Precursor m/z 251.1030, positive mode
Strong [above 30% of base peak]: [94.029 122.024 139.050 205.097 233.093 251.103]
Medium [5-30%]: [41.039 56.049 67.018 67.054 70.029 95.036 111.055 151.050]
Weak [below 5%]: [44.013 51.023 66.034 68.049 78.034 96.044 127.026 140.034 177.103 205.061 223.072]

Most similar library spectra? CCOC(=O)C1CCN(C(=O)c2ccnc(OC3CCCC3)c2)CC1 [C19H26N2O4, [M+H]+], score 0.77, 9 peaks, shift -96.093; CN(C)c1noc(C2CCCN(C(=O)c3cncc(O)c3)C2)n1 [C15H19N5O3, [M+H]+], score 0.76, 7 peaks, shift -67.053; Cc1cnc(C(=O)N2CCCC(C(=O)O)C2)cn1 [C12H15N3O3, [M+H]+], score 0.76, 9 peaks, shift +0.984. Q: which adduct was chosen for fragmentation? [M+H]+. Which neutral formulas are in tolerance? C12H20ClFS (-0.4 ppm), C12H14N2O4 (+1.5 ppm), C15H13F3 (-4.8 ppm), C7H15ClN6O2 (+4.9 ppm); 7 CHNOPSFCl formulas within 5 ppm. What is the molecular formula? C12H14N2O4. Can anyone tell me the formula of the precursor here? C12H15N2O4+. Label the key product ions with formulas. 205.097 C11H13N2O2+; 122.024 C6H4NO2+; 94.029 C5H4NO+. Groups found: carboxylic acid, amide, pyridine. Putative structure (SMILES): O=C(NCC1(C(=O)O)CCC1)c1cc[nH]c(=O)c1. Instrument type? Orbitrap ID-X, MSn scans merged into one pseudo-MS2. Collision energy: stepped or merged NCE 20/30/40/60.
